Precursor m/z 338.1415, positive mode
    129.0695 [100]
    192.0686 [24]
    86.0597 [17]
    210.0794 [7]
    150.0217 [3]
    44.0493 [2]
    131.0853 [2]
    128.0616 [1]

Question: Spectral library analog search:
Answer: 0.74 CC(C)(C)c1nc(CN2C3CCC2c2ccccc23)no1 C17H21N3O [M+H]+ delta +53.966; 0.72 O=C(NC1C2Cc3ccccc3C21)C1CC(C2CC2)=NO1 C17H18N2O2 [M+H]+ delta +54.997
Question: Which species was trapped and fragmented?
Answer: [M+H]+
Question: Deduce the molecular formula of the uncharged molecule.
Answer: C17H23NO4S
Question: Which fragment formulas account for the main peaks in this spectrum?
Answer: 210.0794 C7H16NO4S+; 192.0686 C7H14NO3S+; 129.0695 C10H9+; 86.0597 C4H8NO+
Question: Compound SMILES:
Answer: CC(C)S(=O)(=O)CC(=O)N1CCOC2(CCc3ccccc32)C1
Question: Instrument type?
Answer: Orbitrap ID-X
Question: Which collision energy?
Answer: 30% (normalized)
